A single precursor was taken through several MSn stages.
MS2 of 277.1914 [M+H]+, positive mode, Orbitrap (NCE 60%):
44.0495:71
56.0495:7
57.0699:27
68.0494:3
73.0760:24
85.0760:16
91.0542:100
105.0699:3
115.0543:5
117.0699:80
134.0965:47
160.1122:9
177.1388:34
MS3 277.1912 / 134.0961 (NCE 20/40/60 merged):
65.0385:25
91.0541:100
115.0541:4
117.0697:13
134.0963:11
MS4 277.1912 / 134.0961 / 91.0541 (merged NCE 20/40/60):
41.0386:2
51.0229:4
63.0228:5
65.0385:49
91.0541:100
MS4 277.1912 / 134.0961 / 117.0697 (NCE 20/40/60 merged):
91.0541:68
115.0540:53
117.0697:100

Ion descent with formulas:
C16H25N2O2+, minus C7H13NO2 gives C9H12N+, minus C2H5N gives C7H7+
C16H25N2O2+, minus C7H13NO2 gives C9H12N+, minus H3N gives C9H9+
formula	C16H24N2O2
smiles	CC(C)(C)OC(=O)N1CCNCC1Cc1ccccc1
name	(S)-1-Boc-2-benzylpiperazine
